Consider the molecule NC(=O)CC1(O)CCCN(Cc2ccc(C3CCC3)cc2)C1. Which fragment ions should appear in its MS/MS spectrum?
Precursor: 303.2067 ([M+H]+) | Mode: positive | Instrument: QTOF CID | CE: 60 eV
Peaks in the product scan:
78.047 0.03 <C6H6+>
91.055 0.27 <C7H7+>
103.055 0.03 <C8H7+>
104.063 0.18 <C8H8+>
115.055 0.35 <C9H7+>
117.071 1.00 <C9H9+>
129.070 0.02 <C10H9+>
130.078 0.02 <C10H10+>
CCS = 178.0
